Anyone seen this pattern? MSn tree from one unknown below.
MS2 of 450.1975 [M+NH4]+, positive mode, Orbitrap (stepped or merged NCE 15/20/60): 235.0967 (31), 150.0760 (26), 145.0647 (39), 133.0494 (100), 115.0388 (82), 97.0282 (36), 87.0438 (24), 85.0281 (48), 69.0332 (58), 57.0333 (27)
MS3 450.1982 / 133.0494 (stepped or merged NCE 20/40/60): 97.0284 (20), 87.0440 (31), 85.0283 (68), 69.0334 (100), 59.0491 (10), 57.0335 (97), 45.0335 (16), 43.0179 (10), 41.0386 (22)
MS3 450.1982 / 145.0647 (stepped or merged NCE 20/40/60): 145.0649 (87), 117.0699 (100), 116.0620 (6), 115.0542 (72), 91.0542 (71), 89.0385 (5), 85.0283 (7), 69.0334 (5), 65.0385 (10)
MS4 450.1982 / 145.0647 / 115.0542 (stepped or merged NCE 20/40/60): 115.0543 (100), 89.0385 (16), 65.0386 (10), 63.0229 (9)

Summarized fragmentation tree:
C19H32NO11+, minus C14H23NO7 gives C5H9O4+
C19H32NO11+, minus C9H23NO10 gives C10H9O+, minus CH2O gives C9H7+
1. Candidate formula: C19H28O11
2. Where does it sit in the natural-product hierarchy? Shikimates and Phenylpropanoids / Phenylethanoids (C6-C2) / Phenylethanoids
3. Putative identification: Darendoside A
4. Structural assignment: OCC1OC(OCCc2ccc(O)cc2)C(OC2OCC(O)(CO)C2O)C(O)C1O
5. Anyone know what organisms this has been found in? Scutellaria orientalis, Ajuga decumbens
